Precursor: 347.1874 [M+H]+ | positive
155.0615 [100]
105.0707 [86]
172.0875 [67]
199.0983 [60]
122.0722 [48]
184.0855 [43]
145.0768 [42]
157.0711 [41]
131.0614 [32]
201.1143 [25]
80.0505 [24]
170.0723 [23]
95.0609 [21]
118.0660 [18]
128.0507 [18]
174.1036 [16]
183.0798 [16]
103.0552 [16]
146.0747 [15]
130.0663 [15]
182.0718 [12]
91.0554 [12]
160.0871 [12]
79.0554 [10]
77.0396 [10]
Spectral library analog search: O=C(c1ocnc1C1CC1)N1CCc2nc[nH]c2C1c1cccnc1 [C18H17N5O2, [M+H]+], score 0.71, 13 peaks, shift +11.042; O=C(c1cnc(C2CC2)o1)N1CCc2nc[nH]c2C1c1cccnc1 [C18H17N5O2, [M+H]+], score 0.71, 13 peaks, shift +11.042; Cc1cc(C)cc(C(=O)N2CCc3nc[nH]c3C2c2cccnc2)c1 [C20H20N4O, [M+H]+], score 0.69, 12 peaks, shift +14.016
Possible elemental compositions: C21H22N4O (+2.2 ppm), C20H27ClN2O (-3.1 ppm), C12H29Cl2FN6 (-3.9 ppm); 45 CHNOPSFCl formulas within 10 ppm
State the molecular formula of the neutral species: C21H22N4O
Count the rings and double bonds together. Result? 13
Structure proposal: N1(C(=O)CC(C)c2ccccc2)CCc2nc[nH]c2C1c1cccnc1
Instrument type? Bruker timsTOF Pro 2
CE: 60 eV
CCS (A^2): 179.4
